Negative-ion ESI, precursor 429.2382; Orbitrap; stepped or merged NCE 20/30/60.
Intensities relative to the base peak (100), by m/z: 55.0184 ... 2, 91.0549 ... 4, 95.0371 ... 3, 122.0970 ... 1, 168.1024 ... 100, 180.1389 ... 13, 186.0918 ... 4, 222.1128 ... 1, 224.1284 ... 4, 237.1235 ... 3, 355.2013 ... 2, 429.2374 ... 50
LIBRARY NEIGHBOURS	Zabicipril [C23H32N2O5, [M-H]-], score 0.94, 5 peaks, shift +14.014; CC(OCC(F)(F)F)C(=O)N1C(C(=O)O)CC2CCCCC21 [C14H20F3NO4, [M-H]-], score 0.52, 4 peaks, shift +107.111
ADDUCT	[M-H]-
NEUTRAL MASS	430.2468
FORMULA	C24H34N2O5
FRAGMENTS	237.1235 C12H17N2O3-; 224.1284 C12H18NO3-; 186.0918 C12H12NO-; 180.1389 C11H18NO-; 168.1024 C9H14NO2-; 91.0549 C7H7-
CLASS	Organic acids and derivatives > Carboxylic acids and derivatives > Amino acids, peptides, and analogues
SMILES	CCOC(=O)C(CCc1ccccc1)NC(C)C(=O)N1C(C(=O)O)CC2CCCCC21
NAME	trandolapril
